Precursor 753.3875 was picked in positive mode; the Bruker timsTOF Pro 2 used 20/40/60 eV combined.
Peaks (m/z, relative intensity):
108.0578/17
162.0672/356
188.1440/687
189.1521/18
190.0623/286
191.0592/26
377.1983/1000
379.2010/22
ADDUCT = [2M+H]+
NEUTRAL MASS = 376.1899
FORMULA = C22H24N4O2
RDBE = 13
GROUPS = amide; benzene ring; pyrazole; pyrimidine
SMILES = Cc1[nH]c2ccnn2c(=O)c1CC(=O)N1c2ccccc2C2(C)CCCCC12
